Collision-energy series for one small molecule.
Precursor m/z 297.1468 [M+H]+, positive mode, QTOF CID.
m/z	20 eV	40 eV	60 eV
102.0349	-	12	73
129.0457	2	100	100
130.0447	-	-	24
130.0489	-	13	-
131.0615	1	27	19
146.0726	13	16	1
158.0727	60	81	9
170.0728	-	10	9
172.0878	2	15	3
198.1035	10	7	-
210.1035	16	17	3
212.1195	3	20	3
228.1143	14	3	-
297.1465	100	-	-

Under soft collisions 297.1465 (C15H17N6O+) leads; under hard collisions 129.0457 (C8H5N2+) leads.
fragments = 228.1143 C13H14N3O+; 212.1195 C13H14N3+; 210.1035 C13H12N3+; 172.0878 C10H10N3+; 170.0728 C10H8N3+; 158.0727 C9H8N3+; 146.0726 C8H8N3+; 131.0615 C8H7N2+
formula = C15H16N6O
smiles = OC1(Cn2ccnn2)CCN(c2cnc3ccccc3n2)C1
